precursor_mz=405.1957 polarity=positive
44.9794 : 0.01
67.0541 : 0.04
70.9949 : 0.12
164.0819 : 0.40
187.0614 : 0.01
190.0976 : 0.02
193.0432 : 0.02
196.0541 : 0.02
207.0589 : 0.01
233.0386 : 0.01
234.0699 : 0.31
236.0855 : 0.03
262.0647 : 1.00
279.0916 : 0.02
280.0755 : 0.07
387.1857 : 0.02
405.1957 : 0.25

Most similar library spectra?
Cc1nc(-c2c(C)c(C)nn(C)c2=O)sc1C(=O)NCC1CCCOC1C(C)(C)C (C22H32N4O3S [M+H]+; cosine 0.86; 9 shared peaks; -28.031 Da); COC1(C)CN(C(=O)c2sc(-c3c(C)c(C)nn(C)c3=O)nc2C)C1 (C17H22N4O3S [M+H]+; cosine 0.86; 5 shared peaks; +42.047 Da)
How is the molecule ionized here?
[M+H]+
Give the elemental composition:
C20H28N4O3S
Assigned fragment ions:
262.0647 C12H12N3O2S+, 234.0699 C11H12N3OS+, 67.0541 C5H7+
Molecular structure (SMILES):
Cc1nc(-c2c(C)c(C)nn(C)c2=O)sc1C(=O)NCC(O)C1CCCCC1
Instrument:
Orbitrap ID-X
Which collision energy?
NCE 20/30/60 merged
